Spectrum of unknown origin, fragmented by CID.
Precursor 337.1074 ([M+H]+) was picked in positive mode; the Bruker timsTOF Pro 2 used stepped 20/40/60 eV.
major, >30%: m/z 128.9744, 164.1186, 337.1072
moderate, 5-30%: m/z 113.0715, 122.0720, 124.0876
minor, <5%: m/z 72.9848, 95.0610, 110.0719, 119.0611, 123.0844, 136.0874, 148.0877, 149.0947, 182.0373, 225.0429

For [M+H]+ the neutral molecule weighs 337.1074 - 1.0073 = 336.1001.
10 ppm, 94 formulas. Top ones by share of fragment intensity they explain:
C13H16N6O3S -1.0 ppm, 100%
C12H20N2O7S +3.0 ppm, 99%
C15H17ClN4O3 +3.6 ppm, 99%
The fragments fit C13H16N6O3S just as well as C15H17ClN4O3, but the true formula is C15H17ClN4O3 (+3.6 ppm, RDBE 9).
What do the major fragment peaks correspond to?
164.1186 C9H14N3+, loss of C6H4ClNO3
128.9744 C5H2ClO2+, loss of C10H16N4O
124.0876 C6H10N3+, loss of C9H8ClNO3
122.0720 C6H8N3+, loss of C9H10ClNO3
113.0715 C5H9N2O+, loss of C10H9ClN2O2
72.9848 C3H2Cl+, loss of C12H16N4O3
Which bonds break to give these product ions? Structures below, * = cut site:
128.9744 *C(=O)c1ccc(Cl)o1
124.0876 *CN(*)c1cc(C)nn1C
122.0720 *CN(*)c1cc(C)nn1C
113.0715 *NC1CCCN(*)C1=O
We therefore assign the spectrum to Cc1cc(N2CCCC(NC(=O)c3ccc(Cl)o3)C2=O)n(C)n1, a compound of formula C15H17ClN4O3.
